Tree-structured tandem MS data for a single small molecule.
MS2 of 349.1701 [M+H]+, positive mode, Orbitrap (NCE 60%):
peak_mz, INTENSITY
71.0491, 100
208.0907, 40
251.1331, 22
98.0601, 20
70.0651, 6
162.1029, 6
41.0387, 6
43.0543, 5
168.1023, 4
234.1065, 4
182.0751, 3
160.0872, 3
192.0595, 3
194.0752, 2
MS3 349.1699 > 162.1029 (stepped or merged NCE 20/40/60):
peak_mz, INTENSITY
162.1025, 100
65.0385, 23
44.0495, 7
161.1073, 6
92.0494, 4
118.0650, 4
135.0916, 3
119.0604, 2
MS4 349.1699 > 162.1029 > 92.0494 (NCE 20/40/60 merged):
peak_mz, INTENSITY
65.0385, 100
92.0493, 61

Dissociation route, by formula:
C17H25N4O2S+ -(C8H13NO2S)-> C9H12N3+ -(C3H6N2)-> C6H6N+
Suggest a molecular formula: C17H24N4O2S
What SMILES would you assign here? CSc1nc(C2CC2)cc(N2CCN(C(=O)C3CCCO3)CC2)n1
Molecule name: 4-cyclopropyl-2-(methylsulfanyl)-6-[4-(oxolane-2-carbonyl)piperazin-1-yl]pyrimidine
